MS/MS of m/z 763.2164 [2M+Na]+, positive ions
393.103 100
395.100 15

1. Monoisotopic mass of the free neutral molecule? 370.1133
2. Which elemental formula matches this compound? C15H22N4O3S2
3. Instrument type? Bruker timsTOF Pro 2
4. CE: 40 eV
5. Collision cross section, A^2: 276.7
